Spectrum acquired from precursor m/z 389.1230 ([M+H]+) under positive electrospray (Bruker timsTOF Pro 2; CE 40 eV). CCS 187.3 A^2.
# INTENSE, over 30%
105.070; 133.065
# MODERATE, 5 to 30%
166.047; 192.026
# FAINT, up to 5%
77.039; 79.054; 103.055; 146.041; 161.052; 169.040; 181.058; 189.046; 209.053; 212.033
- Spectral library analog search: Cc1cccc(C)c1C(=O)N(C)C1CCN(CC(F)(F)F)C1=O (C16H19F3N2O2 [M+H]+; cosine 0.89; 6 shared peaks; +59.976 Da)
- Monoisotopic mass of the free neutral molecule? 388.1147
- Neutral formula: C19H15F3N4O2
- Precursor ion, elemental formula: C19H16F3N4O2+
- 2D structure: C1COc2ccccc2C1NC(=O)c1cn(-c2ccccc2C(F)(F)F)nn1
